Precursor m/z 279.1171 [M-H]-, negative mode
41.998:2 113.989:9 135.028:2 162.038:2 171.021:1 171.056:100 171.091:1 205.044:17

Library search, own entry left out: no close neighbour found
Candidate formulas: C14H20N2O2S (-0.6 ppm), C12H22FO4P (+1.4 ppm), C12H14F2N6 (-1.5 ppm), C7H20N8S2 (-3.1 ppm); 12 CHNOPSFCl formulas within 5 ppm
So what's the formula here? C14H20N2O2S
Can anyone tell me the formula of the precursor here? C14H19N2O2S-
Q: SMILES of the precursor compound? CC(C)(C)OC(=O)NC(Cc1ccccc1)C(N)=S
Instrument: Orbitrap ID-X
Which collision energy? 20% (normalized)
